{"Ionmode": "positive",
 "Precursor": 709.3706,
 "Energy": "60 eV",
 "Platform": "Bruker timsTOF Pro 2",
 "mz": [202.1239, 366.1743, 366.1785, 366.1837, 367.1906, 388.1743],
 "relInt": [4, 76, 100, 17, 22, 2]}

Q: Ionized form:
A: [2M+Na]+
Q: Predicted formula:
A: C19H25N3O3
Q: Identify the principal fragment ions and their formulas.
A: 366.1785 C19H25N3NaO3+
Q: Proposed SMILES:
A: COc1ncccc1CNC(=O)NCc1ccccc1COC(C)C
